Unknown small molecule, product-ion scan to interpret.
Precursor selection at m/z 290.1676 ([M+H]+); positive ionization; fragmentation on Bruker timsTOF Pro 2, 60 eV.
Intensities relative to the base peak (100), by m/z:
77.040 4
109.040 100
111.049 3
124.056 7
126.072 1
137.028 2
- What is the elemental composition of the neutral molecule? C16H20FN3O
- Annotated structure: Cc1cc(C(=O)N(C)c2ccccc2F)nn1C(C)(C)C
- Name: 1-tert-butyl-N-(2-fluorophenyl)-N,5-dimethyl-1H-pyrazole-3-carboxamide
